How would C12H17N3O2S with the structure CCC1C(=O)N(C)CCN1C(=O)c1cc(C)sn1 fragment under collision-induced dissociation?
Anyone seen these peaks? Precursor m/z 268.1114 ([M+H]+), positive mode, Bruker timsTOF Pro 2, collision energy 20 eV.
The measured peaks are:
```
183.059 = 100.0 C8H11N2OS+
240.118 = 27.9 C11H18N3OS+
268.113 = 25.8 C12H18N3O2S+
169.043 = 15.0 C7H9N2OS+
126.002 = 8.2 C5H4NOS+
126.092 = 4.2 C7H12NO+
182.075 = 3.5 C8H12N3S+
200.086 = 2.5 C8H14N3OS+
```
